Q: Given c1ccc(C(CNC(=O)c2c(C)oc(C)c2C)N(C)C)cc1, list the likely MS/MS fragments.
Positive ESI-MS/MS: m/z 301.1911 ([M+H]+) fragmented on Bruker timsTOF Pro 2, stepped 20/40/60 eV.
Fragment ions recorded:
mz,RelativeIntensity,ion
67.055,5,C5H7+
95.050,7,C6H7O+
109.065,6,C7H9O+
137.060,100,C8H9O2+
256.134,32,C16H18NO2+
301.191,2,C18H25N2O2+
Collision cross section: 176.1
